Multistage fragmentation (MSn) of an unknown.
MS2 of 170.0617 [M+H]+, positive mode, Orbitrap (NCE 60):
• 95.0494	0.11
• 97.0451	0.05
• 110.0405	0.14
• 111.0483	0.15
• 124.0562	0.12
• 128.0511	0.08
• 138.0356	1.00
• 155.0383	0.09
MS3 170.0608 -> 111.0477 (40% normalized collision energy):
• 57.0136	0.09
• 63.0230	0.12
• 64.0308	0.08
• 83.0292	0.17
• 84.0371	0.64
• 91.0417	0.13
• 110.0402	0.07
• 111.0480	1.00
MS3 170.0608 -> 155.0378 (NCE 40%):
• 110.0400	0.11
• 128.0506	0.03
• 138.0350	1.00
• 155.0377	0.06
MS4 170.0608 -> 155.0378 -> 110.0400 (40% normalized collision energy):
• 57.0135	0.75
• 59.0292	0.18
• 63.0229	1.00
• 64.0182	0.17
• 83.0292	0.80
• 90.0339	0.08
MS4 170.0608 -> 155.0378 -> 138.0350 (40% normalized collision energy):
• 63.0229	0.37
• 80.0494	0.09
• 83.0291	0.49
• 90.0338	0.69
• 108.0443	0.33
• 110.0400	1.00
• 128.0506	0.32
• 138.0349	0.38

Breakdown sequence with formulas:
C8H9FNO2+ -(C2H3O2)-> C6H6FN+
C8H9FNO2+ -(CH3)-> C7H6FNO2+ -(CHO2)-> C6H5FN+
C8H9FNO2+ -(CH3)-> C7H6FNO2+ -(HO)-> C7H5FNO+
Formula: C8H8FNO2
Smiles: CNc1ccc(C(=O)O)cc1F
